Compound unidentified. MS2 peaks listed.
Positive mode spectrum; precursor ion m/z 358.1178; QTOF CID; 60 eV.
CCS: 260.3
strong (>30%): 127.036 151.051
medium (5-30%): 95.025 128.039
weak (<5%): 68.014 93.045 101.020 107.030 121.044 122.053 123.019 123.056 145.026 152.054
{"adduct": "[M+H]+", "formula": "C16H15F4N3O2", "groups": "amide; benzene ring; pyrazole; trifluoromethyl; aryl fluoride", "smiles": "n12nc(C(=O)NC(CC(F)(F)F)c3ccc(F)cc3)cc1OCCC2"}
